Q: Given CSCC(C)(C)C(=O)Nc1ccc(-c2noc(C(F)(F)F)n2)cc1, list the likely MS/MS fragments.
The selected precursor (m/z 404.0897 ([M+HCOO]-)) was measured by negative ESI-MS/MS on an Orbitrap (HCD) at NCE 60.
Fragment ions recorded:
<pre>
x=214.096 int=0.02
x=158.035 int=1.00 label=C8H4N3O-
x=130.041 int=0.05 label=C7H4N3-
x=46.996 int=0.65 label=CH3S-
x=44.998 int=0.02
</pre>
